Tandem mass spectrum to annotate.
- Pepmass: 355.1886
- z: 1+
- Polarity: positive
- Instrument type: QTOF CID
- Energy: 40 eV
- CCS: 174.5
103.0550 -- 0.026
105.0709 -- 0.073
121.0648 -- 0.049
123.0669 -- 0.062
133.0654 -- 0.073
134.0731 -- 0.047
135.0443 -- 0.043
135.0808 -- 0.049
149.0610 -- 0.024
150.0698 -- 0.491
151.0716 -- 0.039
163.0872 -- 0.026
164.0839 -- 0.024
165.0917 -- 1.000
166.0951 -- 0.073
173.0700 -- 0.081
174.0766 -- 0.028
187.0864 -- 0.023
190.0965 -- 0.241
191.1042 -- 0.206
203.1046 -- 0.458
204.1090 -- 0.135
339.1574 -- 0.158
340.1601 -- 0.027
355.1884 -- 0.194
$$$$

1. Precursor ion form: [M+H]+
2. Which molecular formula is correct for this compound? C18H22N6O2
3. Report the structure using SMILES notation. COc1ccc(CCNc2cc(-n3nc(C)cc3N)ncn2)cc1OC
